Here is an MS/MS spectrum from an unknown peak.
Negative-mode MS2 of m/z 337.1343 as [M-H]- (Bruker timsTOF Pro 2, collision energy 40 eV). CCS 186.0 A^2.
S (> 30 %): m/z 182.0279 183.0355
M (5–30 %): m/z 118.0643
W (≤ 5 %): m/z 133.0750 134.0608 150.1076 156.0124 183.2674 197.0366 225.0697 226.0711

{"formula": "C15H22N4O3S", "smiles": "CCCc1noc(CN(C)C(C)c2ccc(S(N)(=O)=O)cc2)n1"}
